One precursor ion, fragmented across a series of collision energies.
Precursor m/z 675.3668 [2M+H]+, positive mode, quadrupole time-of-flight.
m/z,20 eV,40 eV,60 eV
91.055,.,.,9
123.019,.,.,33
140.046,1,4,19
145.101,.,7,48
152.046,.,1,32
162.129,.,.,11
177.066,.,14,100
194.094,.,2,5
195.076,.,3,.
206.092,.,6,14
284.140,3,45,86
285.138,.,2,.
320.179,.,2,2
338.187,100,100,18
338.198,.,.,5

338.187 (C20H24N3O2+) dominates at low energy and 177.066 (C9H9N2O2+) at high energy.
1. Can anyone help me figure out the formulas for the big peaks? 338.187 C20H24N3O2+, 284.140 C16H18N3O2+, 206.092 C10H12N3O2+, 177.066 C9H9N2O2+, 162.129 C11H16N+, 152.046 C6H6N3O2+, 145.101 C11H13+, 123.019 C5H3N2O2+
2. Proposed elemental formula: C20H23N3O2
3. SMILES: C1(Cc2ccccc2)CCCN1C(=O)c1cnc(OCC2CC2)cn1
